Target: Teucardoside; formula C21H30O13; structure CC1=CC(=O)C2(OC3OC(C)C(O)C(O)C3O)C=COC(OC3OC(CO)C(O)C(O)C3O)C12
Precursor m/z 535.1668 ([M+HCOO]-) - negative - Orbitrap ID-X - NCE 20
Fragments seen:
abundant (over 30%)	163.0400 [C9H7O3-], 179.0560 [C6H11O6-]
less abundant (5 to 30%)	59.0135 [C2H3O2-], 89.0241 [C3H5O3-], 101.0243 [C4H5O3-], 119.0349 [C4H7O4-], 143.0351 [C6H7O4-], 161.0454 [C6H9O5-]
